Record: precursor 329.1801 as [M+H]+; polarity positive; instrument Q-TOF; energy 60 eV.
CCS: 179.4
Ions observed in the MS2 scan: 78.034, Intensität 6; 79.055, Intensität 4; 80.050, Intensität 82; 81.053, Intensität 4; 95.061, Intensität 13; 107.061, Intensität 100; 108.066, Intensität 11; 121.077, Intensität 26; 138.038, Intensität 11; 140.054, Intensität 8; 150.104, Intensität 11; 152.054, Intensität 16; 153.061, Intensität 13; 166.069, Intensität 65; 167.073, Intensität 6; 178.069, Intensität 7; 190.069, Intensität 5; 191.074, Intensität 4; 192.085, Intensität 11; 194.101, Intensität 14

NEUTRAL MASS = 328.1722
PRECURSOR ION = C18H25N4S+
FRAGMENTS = 166.069 C9H12NS+, 152.054 C8H10NS+, 121.077 C7H9N2+, 107.061 C6H7N2+, 80.050 C5H6N+
FORMULA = C18H24N4S
RDBE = 9
GROUPS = tertiary amine; aniline nitrogen; pyridine; piperidine; thiazole
SMILES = Nc1cc(CN2CCCC(c3nc4c(s3)CCCC4)C2)ccn1
